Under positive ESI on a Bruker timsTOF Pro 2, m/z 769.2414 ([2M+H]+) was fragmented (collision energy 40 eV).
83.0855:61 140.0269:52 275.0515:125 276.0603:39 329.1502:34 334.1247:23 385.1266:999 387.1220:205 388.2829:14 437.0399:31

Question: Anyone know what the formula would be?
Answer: C17H24N2O4S2
Question: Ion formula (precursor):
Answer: C34H49N4O8S4+
Question: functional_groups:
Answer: amide; sulfone; pyrrolidine; thiophene
Question: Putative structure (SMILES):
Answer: O=C(C1CCCCC1)N1CCC(NC(=O)c2csc(S(C)(=O)=O)c2)C1
